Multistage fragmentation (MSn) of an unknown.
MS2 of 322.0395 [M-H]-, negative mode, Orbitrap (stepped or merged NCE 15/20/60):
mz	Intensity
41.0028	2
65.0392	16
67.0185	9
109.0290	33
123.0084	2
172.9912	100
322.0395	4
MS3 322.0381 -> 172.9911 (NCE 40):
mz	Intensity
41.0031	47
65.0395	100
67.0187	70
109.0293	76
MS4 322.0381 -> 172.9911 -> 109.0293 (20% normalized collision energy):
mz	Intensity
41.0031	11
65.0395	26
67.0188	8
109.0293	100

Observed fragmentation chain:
C14H12NO6S- -(C8H7NO2)-> C6H5O4S- -(O2S)-> C6H5O2-
1. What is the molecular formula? C14H13NO6S
2. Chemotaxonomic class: Benzene and substituted derivatives / Benzenesulfonamides
3. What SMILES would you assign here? O=S(=O)(c1ccc(O)cc1O)N1Cc2cc(O)cc(O)c2C1
4. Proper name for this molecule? PS10
